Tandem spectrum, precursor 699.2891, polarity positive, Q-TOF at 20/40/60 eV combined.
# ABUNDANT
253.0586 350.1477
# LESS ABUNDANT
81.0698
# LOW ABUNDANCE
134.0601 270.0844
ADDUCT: [2M+H]+
FORMULA: C18H18F3N3O
FRAGMENTS: 350.1477 C18H19F3N3O+; 253.0586 C12H8F3N2O+; 81.0698 C6H9+
GROUPS: amide; benzene ring; pyrrolidine; pyrazole; trifluoromethyl
SMILES: FC(F)(F)c1ccn(Cc2ccc(C(=O)N3CC4CC3(C)C4)cc2)n1
